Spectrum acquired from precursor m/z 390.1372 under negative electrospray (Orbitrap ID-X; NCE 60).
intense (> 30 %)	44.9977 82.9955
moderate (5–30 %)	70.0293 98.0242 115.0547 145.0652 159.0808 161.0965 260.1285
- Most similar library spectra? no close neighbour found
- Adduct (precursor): [M+HCOO]-
- Possible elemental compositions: C10H23N3O10 (+1.9 ppm), C19H23NO3S (-2.5 ppm), C11H22ClF2N5O3 (+3.1 ppm), C12H23N7OS2 (-4.5 ppm); 31 CHNOPSFCl formulas within 5 ppm
- Composition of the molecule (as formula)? C19H23NO3S
- Exercise: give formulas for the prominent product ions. 260.1285 C15H18NO3-, 161.0965 C11H13O-, 159.0808 C11H11O-, 98.0242 C4H4NO2-, 82.9955 C4H3S-
- Rings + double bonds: 9
- Groups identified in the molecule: amide; alcohol; benzene ring; thiophene
- What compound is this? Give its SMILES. CC(O)(CNC(=O)C1(c2ccccc2)CCOCC1)c1cccs1
